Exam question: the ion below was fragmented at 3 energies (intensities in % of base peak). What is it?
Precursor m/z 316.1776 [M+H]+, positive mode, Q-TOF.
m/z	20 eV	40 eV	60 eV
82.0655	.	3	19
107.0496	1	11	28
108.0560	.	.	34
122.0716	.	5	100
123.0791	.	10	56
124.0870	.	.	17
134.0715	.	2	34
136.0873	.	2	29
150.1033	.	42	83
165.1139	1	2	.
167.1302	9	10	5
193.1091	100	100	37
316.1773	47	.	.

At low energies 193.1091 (C9H13N4O+) dominates the spectrum; 122.0716 (C6H8N3+) does so at high energies.
Formula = C16H21N5O2
Smiles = Cn1cnnc1C1CCN(C(=O)NCc2cccc(O)c2)CC1
